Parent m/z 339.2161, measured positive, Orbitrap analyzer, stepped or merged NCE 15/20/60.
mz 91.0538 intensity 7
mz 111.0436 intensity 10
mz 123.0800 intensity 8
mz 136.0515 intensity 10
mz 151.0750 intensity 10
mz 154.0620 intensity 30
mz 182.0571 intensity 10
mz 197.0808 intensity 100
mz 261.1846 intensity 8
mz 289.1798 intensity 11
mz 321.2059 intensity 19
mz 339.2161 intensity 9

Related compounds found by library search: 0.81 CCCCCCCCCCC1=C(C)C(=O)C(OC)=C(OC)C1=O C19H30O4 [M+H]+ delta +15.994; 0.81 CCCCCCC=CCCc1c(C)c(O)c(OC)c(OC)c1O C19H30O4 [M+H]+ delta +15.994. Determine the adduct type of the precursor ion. [M+H]+. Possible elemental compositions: C17H32F2O2S (-0.8 ppm), C13H23FN10 (-0.9 ppm), C19H30O5 (-1.5 ppm); 12 CHNOPSFCl formulas within 5 ppm. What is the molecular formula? C19H30O5. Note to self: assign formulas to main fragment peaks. 321.2059 C19H29O4+; 197.0808 C10H13O4+; 154.0620 C8H10O3+. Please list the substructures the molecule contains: ketone, alcohol, methoxy, long alkyl chain. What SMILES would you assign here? C(CO)CCCCCCCCC1=C(C)C(=O)C(OC)=C(OC)C1=O. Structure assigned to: idebenone.
